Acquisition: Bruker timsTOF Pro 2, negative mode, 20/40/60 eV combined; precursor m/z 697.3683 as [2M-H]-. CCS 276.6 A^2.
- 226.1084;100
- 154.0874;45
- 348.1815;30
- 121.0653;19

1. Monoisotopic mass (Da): 349.1889
2. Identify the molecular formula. C19H27NO5
3. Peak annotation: 348.1815 C19H26NO5-, 226.1084 C11H16NO4-, 154.0874 C8H12NO2-, 121.0653 C8H9O-
4. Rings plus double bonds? 7
5. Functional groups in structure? carboxylic acid, amide, benzene ring
6. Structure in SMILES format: Cc1cccc(OCCC(=O)N(CCC(=O)O)C2CCOCC2)c1C
